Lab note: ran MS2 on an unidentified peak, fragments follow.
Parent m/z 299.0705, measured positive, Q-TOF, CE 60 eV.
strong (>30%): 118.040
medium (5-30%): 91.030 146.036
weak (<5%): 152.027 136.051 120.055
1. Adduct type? [M+H]+
2. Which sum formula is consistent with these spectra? C15H11ClN4O
3. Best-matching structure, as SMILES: O=C(c1ccnc2[nH]cnc12)N1CCc2c(Cl)cccc21
4. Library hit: 4-chloro-1-{3H-imidazo[4,5-b]pyridine-7-carbonyl}-2,3-dihydro-1H-indole
